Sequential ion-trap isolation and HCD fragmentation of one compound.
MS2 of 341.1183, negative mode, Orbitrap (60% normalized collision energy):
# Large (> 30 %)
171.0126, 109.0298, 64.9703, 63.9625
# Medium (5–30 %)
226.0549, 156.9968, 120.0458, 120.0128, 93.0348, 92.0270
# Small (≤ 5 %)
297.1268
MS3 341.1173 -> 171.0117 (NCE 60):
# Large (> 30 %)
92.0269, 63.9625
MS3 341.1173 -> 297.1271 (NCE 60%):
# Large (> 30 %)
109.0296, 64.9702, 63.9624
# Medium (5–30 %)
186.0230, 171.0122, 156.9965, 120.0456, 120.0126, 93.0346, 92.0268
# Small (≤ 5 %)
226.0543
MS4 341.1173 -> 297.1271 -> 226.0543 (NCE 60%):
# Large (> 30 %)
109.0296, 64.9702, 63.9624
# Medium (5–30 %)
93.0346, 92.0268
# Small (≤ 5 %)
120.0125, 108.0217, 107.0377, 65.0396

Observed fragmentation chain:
C15H21N2O5S- -(C8H14N2O2)-> C7H7O3S-
C15H21N2O5S- -(CO2)-> C14H21N2O3S- -(C4H9N)-> C10H12NO3S-
1. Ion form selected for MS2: [M-H]-
2. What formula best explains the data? C15H22N2O5S
3. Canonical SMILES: COc1ccc(C(=O)O)c(S(=O)(=O)NCC2CC(N(C)C)C2)c1
